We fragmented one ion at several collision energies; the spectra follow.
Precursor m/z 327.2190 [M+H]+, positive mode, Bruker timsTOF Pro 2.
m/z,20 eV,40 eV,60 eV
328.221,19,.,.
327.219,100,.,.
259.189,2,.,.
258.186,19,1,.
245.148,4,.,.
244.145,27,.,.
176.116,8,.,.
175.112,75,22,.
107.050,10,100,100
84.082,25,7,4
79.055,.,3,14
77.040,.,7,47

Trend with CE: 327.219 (C19H27N4O+) dominant early, 107.050 (C7H7O+) dominant late.
Determine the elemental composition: C19H26N4O. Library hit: 1-{[3-(cyclopentyloxy)phenyl]methyl}-3-(1H-1,2,4-triazol-1-yl)piperidine. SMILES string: c1cc(CN2CCCC(n3cncn3)C2)cc(OC2CCCC2)c1.
